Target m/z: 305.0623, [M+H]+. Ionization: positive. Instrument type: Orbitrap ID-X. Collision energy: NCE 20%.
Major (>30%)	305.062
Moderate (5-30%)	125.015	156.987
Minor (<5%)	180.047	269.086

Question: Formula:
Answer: C14H13ClN4S
Question: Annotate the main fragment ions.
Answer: 269.086 C14H13N4S+; 156.987 C7H6ClS+; 125.015 C7H6Cl+
Question: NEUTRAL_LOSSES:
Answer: ClH (hydrogen chloride) to 269.086
Question: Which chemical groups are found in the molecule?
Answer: thioether, benzene ring, pyrimidine, aryl chloride
Question: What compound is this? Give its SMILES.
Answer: c1cccc(CSc2nnc3nc(C)cc(C)n23)c1Cl
